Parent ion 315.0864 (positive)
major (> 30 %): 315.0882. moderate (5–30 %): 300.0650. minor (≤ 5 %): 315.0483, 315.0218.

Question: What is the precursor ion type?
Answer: [M+H]+
Question: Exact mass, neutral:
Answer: 314.0790
Question: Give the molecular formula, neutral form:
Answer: C17H14O6
Question: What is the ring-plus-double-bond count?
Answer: 11
Question: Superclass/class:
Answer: Flavonoids
Question: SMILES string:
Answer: COc1cc(O)c2c(=O)c(OC)c(-c3ccc(O)cc3)oc2c1
Question: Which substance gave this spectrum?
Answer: Kumatakenin
Question: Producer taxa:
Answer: Glycyrrhiza glabra, Chiliadenus iphionoides, Glycyrrhiza aspera, among others
Question: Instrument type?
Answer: Orbitrap ID-X
Question: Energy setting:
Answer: 20% (normalized)
